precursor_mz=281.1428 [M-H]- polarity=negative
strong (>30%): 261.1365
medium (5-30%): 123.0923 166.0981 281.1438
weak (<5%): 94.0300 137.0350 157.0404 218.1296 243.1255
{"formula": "C13H19FN4O2", "groups": "amide; pyrrolidine; pyrazole", "name": "(2S,4R)-1-(1-tert-butyl-1H-pyrazole-4-carbonyl)-4-fluoropyrrolidine-2-carboxamide", "smiles": "CC(C)(C)n1cc(C(=O)N2CC(F)CC2C(N)=O)cn1", "instrument": "Bruker timsTOF Pro 2", "collision_energy": "20 eV", "ccs": "166.8"}
